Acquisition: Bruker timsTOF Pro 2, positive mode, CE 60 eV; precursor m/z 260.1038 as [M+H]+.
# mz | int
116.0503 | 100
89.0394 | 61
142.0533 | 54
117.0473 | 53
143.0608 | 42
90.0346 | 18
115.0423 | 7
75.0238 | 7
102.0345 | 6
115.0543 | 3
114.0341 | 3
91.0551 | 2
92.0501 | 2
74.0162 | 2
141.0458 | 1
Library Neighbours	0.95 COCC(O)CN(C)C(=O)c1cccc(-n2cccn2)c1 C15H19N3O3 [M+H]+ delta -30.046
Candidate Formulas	C13H13N3O3 (+3.2 ppm), C11H15F2N3S (+4.0 ppm), C11H10FN7 (-6.4 ppm), C8H13F4N3O2 (+8.2 ppm), C13H16ClF2N (+10.0 ppm); 22 CHNOPSFCl formulas within 10 ppm
Formula	C13H13N3O3
Smiles	CC(NC(=O)c1cccc(-n2cccn2)c1)C(=O)O
